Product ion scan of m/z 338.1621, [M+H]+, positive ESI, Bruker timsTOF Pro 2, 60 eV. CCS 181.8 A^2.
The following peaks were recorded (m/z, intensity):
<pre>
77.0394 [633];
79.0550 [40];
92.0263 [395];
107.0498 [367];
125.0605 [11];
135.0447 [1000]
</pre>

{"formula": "C18H19N5O2", "smiles": "COc1ccc(C(=O)Nc2ccccc2-c2nnnn2C(C)C)cc1", "name": "4-methoxy-N-{2-[1-(propan-2-yl)-1H-1,2,3,4-tetrazol-5-yl]phenyl}benzamide"}
